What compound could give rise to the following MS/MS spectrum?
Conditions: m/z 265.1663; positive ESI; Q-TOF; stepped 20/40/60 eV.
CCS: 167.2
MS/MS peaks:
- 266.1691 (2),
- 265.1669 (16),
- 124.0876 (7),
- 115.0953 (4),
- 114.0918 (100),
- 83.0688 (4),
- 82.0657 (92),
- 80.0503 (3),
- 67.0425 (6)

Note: [M+H]+ assumed; M = 265.1663 - 1.0073 = 264.1590 Da.
7 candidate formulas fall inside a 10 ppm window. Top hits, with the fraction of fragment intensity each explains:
C13H20N4O2 +1.5 ppm, 96%
C10H21FN4O3 -2.8 ppm, 96%
C11H25N2O3P -4.8 ppm, 94%
Equal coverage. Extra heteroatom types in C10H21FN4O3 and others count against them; C13H20N4O2 stands (+1.5 ppm, RDBE 6).
How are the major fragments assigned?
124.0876 C6H10N3+, loss of C7H11NO2
114.0918 C6H12NO+, loss of C7H9N3O
82.0657 C5H8N+, loss of C8H13N3O2
67.0425 C4H5N+, loss of C9H16N3O2
Structural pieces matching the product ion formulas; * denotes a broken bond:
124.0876 *Nc1cnc(CC)nc1
114.0918 *C1CC(OC)CN1C
82.0657 *C1CC(*)N(C)C1
Match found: C13H20N4O2 / CCc1ncc(NC(=O)C2CC(OC)CN2C)cn1
A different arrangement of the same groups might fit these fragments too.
